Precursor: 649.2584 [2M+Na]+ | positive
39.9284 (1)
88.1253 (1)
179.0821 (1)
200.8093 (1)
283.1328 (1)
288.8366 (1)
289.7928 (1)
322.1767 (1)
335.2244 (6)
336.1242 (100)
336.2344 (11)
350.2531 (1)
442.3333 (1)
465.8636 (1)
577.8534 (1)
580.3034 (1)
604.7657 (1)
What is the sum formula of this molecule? C16H16FN5O. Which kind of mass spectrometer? Bruker timsTOF Pro 2. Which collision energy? 20 eV. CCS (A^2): 278.2.
